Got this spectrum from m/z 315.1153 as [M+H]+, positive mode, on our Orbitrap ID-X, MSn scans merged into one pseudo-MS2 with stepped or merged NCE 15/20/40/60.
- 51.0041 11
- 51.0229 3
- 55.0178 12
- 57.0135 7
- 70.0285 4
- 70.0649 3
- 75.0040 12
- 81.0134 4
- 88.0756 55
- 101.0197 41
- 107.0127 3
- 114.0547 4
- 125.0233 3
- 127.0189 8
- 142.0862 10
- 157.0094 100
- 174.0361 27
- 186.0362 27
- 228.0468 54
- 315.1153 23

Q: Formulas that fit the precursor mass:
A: C12H19ClN6S (-0.1 ppm), C14H16F2N2O4 (+0.7 ppm), C8H20FN6O2PS (-3.1 ppm); 29 CHNOPSFCl formulas within 5 ppm
Q: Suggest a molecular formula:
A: C14H16F2N2O4
Q: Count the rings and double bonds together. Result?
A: 7
Q: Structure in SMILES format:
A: O=C(NCCC(=O)N1CCOCC1)c1c(F)ccc(O)c1F
